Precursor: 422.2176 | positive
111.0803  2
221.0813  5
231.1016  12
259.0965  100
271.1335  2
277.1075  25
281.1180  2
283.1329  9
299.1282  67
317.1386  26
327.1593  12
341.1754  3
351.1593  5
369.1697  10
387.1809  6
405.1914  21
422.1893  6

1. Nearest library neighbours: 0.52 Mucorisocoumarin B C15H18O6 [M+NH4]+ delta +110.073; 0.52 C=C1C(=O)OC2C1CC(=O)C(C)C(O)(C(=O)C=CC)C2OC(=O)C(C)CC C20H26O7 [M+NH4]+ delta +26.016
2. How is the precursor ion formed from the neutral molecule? [M+NH4]+
3. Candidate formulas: C22H28O7 (+0.7 ppm), C19H28F3N2O2P (-0.7 ppm), C15H34ClN2O6P (-1.3 ppm), C16H29N4O6P (+3.2 ppm), C17H28F4O6 (+3.9 ppm); 59 CHNOPSFCl formulas within 5 ppm
4. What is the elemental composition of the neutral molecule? C22H28O7
5. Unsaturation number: 9
6. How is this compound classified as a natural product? Polyketides; Linear polyketides; Linear polyenes
7. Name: Asteltoxin C
8. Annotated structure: COc1cc(=O)oc(C=CC=CC=CC2OC3OC(C)C(C)(O)C3(C)C2O)c1C
9. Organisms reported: Pochonia bulbillosa
10. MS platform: Orbitrap ID-X
11. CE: 15% (normalized)
